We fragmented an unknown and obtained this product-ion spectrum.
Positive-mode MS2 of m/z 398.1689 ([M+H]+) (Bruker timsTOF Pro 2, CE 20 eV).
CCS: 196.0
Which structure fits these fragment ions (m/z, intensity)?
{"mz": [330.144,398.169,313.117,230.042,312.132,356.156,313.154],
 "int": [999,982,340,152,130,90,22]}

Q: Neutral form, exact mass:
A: 397.1613
Q: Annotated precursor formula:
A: C19H23F3N3O3+
Q: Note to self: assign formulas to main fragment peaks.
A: 356.156 C17H21F3N3O2+, 330.144 C15H19F3N3O2+, 313.117 C15H16F3N2O2+, 312.132 C15H17F3N3O+, 230.042 C10H7F3NO2+
Q: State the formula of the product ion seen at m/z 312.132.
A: C15H17F3N3O+
Q: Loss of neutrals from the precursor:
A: C2H2O (ketene) to 356.156
Q: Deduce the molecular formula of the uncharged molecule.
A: C19H22F3N3O3
Q: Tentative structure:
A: CC(=O)Nc1cc(C(=O)N2CCC(NC(=O)C3CC3)CC2)cc(C(F)(F)F)c1
